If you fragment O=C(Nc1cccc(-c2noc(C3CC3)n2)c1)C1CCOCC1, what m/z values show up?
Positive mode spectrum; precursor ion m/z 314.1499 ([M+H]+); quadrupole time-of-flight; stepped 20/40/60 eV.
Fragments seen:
mass/charge	67.055	69.034	85.065	113.061	134.072	200.083	202.098	246.124	296.141	314.150
abundance	15	34	62	22	4	4	100	5	5	30
ann	C5H7+	C4H5O+	C5H9O+	C6H9O2+	C7H8N3+	C11H10N3O+	C11H12N3O+	C13H16N3O2+	C17H18N3O2+	C17H20N3O3+
